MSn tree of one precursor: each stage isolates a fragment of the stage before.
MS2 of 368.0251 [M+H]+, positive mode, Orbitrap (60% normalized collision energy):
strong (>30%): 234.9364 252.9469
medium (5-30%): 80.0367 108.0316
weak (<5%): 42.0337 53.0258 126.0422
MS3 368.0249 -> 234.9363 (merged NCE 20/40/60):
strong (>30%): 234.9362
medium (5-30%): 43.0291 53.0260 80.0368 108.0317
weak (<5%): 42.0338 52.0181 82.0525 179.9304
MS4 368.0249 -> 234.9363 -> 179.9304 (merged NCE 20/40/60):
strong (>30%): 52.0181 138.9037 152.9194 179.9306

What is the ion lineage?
C14H15IN3O+ -(C9H11N)-> C5H4IN2O+ -(C2HNO)-> C3H3IN+
Question: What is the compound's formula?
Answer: C14H14IN3O
Question: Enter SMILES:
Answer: CC1Cc2ccccc2N1C(=O)c1nn(C)cc1I
